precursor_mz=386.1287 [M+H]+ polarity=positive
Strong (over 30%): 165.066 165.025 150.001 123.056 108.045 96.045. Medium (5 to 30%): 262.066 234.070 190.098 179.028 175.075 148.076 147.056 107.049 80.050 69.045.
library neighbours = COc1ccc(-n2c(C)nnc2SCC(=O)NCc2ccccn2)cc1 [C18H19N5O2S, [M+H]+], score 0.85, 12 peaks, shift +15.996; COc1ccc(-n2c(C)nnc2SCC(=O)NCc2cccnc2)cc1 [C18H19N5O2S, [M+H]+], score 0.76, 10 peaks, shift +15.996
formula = C18H19N5O3S
fragments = 165.025 C6H5N4S+; 123.056 C6H7N2O+; 108.045 C6H6NO+
name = N-[(3-hydroxypyridin-2-yl)methyl]-2-{[4-(4-methoxyphenyl)-5-methyl-4H-1,2,4-triazol-3-yl]sulfanyl}acetamide
smiles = COc1ccc(-n2c(C)nnc2SCC(=O)NCc2ncccc2O)cc1
instrument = Bruker timsTOF Pro 2
collision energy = 60 eV
ccs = 192.8
